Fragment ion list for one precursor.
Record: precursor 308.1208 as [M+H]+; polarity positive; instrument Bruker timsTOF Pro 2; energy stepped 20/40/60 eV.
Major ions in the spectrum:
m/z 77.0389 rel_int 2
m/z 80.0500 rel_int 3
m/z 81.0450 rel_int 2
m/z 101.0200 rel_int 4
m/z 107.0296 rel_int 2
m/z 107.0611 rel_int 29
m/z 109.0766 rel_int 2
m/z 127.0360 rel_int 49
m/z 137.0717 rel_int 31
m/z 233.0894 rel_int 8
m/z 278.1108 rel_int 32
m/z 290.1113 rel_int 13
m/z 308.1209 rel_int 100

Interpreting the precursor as [M+H]+ gives M = 308.1208 - 1.0073, i.e. 307.1135 Da.
The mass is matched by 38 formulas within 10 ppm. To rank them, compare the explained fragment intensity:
C15H15F2N3O2 +0.9 ppm, 100%
C10H21N5O2S2 -0.5 ppm, 97%
C12H16F3N3O3 -2.8 ppm, 77%
Peak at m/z 107.0296: consistent with C7H4F+ from C15H15F2N3O2, impossible for C10H21N5O2S2.
C15H15F2N3O2 was retained as the molecular formula: +0.9 ppm, RDBE 9, best fragment agreement.
Annotated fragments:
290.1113 C15H14F2N3O+, loss of water (H2O)
278.1108 C14H14F2N3O+, loss of formaldehyde (CH2O)
127.0360 C7H5F2+, loss of C8H11N3O2
Compound: N-[(3,5-difluorophenyl)methyl]-2-{2H,4H,6H,7H-pyrano[4,3-c]pyrazol-2-yl}acetamide. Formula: C15H15F2N3O2. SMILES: O=C(Cn1cc2c(n1)CCOC2)NCc1cc(F)cc(F)c1.
